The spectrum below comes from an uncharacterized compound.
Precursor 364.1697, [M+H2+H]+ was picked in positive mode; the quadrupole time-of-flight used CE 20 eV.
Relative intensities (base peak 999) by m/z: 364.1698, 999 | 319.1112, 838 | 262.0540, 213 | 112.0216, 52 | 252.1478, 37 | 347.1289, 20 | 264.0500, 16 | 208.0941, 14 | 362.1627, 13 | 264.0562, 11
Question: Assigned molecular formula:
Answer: C18H23N3O3S
Question: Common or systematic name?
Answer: 1-(1-{3-methoxy-4-[(2-methyl-1,3-thiazol-4-yl)methoxy]benzoyl}pyrrolidin-2-yl)methanamine
Question: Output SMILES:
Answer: COc1cc(C(=O)N2CCCC2CN)ccc1OCc1csc(C)n1
